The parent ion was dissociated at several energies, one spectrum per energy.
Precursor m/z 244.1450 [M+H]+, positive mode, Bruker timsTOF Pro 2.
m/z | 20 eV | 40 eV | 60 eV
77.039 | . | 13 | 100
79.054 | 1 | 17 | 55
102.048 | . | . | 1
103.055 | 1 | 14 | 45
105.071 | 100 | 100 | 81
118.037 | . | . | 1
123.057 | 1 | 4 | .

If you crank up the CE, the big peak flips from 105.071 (C8H9+) to 77.039 (C6H5+).
Question: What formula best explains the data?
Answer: C14H17N3O
Question: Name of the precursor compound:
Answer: 4,5-dimethyl-N-[(4-methylphenyl)methyl]-1H-pyrazole-3-carboxamide
Question: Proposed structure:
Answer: Cc1ccc(CNC(=O)c2n[nH]c(C)c2C)cc1
